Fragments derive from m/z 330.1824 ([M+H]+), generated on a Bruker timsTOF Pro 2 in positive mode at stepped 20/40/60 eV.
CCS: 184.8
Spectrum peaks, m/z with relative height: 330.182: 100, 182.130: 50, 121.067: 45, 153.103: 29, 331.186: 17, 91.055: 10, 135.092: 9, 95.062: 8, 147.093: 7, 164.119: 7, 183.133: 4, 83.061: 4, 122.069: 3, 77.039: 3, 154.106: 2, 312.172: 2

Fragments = 182.130 C9H16N3O+, 153.103 C8H13N2O+, 135.092 C8H11N2+, 121.067 C8H9O+, 91.055 C7H7+
Formula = C18H23N3O3
Groups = amide, alcohol, methoxy, benzene ring, pyrrolidine, pyrazole
Smiles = COc1cccc(CC(=O)N2CC(CO)C(c3cnn(C)c3)C2)c1
Name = 1-[(3S,4R)-3-(hydroxymethyl)-4-(1-methyl-1H-pyrazol-4-yl)pyrrolidin-1-yl]-2-(3-methoxyphenyl)ethan-1-one
